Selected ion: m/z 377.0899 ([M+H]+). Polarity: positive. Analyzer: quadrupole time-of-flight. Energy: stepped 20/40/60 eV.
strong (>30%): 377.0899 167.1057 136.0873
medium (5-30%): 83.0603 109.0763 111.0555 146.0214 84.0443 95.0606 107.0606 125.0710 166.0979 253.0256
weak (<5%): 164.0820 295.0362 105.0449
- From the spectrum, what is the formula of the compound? C14H15F3N4O3S
- Candidate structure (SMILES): Cn1cc(C2CN(S(=O)(=O)c3ccc(C(F)(F)F)nc3)CCO2)cn1
